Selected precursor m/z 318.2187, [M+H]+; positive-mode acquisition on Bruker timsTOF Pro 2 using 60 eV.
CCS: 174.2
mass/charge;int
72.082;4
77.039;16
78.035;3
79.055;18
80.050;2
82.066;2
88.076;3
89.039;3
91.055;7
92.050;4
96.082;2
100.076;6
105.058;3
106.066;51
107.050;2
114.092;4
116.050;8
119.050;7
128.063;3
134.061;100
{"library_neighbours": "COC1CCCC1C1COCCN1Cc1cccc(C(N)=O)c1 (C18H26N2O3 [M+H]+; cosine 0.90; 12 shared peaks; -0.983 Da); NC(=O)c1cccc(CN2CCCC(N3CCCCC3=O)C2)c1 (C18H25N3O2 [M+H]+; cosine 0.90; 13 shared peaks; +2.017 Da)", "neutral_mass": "317.2103", "formula": "C18H27N3O2", "rdbe": "7", "groups": "amide; tertiary amine; benzene ring; morpholine", "smiles": "O=C(N)c1cccc(CN(CC2CC2)CC2CN(C)CCO2)c1"}
